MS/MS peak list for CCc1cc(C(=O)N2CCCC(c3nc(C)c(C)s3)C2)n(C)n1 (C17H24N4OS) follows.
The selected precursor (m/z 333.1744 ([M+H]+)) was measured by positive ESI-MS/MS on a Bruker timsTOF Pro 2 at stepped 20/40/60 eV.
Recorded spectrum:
81.0449:5[C4H5N2+] 122.0478:3[C6H6N2O+] 126.0377:5[C6H8NS+] 135.0924:4 137.0716:100[C7H9N2O+] 152.1188:3[C8H14N3+] 164.0535:4[C9H10NS+] 165.0611:8[C9H11NS+] 178.0981:7[C9H12N3O+] 180.0850:29[C10H14NS+] 223.0909:19[C11H15N2OS+] 333.1753:83[C17H25N4OS+]
